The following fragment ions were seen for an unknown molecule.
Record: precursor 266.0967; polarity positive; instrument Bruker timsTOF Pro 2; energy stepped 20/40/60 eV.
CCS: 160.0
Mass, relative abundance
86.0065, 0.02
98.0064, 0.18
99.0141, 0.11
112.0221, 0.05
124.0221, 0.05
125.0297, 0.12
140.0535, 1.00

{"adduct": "[M+H]+", "formula": "C12H15N3O2S", "groups": "amide; thiazole", "smiles": "CCC(C)(NC(=O)c1cc(C)no1)c1nccs1"}
